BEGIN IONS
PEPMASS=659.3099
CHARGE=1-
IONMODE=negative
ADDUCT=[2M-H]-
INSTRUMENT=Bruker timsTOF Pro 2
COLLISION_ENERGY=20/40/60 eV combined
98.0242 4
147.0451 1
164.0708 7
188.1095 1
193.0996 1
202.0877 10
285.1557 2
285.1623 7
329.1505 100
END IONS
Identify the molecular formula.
C18H22N2O4
Substructure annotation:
carboxylic acid; amide; lactam; benzene ring
Write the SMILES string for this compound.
O=C(NC(Cc1ccccc1)C(=O)O)C1CC(=O)N(CC2CC2)C1
Which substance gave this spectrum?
2-{[1-(cyclopropylmethyl)-5-oxopyrrolidin-3-yl]formamido}-3-phenylpropanoic acid
